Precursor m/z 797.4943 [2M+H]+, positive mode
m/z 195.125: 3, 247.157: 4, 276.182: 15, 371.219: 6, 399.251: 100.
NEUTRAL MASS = 398.2430
FORMULA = C21H30N6O2
FRAGMENTS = 399.251 C21H31N6O2+; 371.219 C19H27N6O2+; 276.182 C14H22N5O+; 247.157 C13H19N4O+; 195.125 C9H15N4O+
SMILES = Cc1nc(C(=O)N(C)C)nc(N2CCC(NCc3cc(C4CCC4)on3)C2)c1C
INSTRUMENT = Bruker timsTOF Pro 2
COLLISION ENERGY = 60 eV
CCS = 278.2
